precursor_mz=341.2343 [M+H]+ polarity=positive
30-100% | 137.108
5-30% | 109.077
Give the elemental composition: C20H28N4O
Label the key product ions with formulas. 137.108 C8H13N2+; 109.077 C6H9N2+
SMILES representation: CCn1nc(C)c(CN2CCCC(C(=O)Nc3ccccc3)C2)c1C
MS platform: Bruker timsTOF Pro 2
Collision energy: 40 eV
Collision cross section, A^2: 188.5
